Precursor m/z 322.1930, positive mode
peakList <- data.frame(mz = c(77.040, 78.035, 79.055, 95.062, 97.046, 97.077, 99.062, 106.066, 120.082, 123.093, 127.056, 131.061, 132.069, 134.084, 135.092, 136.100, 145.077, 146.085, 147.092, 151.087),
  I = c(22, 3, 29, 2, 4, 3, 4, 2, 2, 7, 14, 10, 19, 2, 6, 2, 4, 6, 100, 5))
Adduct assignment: [M+H]+. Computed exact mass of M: 321.1853. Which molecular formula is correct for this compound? C17H24FN3O2. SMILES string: COC1CC(c2nc(C)c(C)[nH]2)N(C(=O)C(F)=C2CCCC2)C1. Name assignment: 2-cyclopentylidene-1-[(2S,4R)-2-(4,5-dimethyl-1H-imidazol-2-yl)-4-methoxypyrrolidin-1-yl]-2-fluoroethan-1-one. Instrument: Bruker timsTOF Pro 2. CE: 60 eV. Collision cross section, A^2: 180.5.
